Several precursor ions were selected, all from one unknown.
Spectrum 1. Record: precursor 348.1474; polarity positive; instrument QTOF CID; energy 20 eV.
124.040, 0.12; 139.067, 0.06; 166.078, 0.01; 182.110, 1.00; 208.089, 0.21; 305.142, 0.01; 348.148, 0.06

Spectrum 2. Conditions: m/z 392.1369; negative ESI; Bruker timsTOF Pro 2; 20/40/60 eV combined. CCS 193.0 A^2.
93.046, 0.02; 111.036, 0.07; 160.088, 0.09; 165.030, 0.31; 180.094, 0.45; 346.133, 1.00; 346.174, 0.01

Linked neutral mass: 347.1401 from 348.1474 as [M+H]+; 347.1387 from 392.1369 as [M+HCOO]-
Formula: C16H18FN5O3
Fragments: from the [M+H]+ precursor, 208.089 C10H11FN3O+; 182.110 C9H13FN3+; 139.067 C7H8FN2+; 124.040 C6H6NO2+
Name: N-[(5-carbamoylfuran-2-yl)methyl]-4-(3-fluoropyridin-2-yl)piperazine-1-carboxamide
Smiles: NC(=O)c1ccc(CNC(=O)N2CCN(c3ncccc3F)CC2)o1
